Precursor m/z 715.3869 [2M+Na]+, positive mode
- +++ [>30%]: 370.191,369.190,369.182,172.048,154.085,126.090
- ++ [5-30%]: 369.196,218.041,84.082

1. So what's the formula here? C16H25F3N4O
2. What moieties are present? morpholine; trifluoromethyl
3. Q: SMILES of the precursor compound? CC(C)Cn1c(CC(F)(F)F)nnc1N1CC(C)OC2(CCC2)C1
4. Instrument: Bruker timsTOF Pro 2
5. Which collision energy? 60 eV
6. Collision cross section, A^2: 271.8
